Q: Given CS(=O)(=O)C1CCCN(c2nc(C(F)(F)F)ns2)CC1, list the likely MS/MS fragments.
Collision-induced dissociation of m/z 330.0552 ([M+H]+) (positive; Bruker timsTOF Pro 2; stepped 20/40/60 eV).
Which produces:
(79.055 2.2)  (81.071 2.5)  (107.972 5.0)  (161.994 4.5)  (182.001 10.4)  (196.016 45.3)  (208.016 4.5)  (222.031 2.5)  (250.063 44.3)  (330.056 100.0)
